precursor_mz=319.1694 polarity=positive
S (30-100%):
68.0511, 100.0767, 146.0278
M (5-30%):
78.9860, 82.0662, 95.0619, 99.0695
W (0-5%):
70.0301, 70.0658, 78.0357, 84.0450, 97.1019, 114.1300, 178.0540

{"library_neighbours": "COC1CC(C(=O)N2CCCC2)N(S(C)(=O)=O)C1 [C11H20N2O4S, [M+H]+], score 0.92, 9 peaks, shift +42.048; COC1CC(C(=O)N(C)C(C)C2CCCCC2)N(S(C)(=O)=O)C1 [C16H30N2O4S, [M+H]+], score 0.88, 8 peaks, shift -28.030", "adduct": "[M+H]+", "neutral_mass": "318.1613", "candidate_formulas": "C14H26N2O4S (+2.5 ppm), C16H28Cl2N2 (-2.6 ppm), C14H26F4OS (-6.1 ppm); 32 CHNOPSFCl formulas within 10 ppm", "formula": "C14H26N2O4S", "name": "(2R,4S)-1-methanesulfonyl-4-methoxy-N-[(3-methylcyclopentyl)methyl]pyrrolidine-2-carboxamide", "smiles": "COC1CC(C(=O)NCC2CCC(C)C2)N(S(C)(=O)=O)C1", "instrument": "Bruker timsTOF Pro 2", "collision_energy": "60 eV", "ccs": "176.8"}
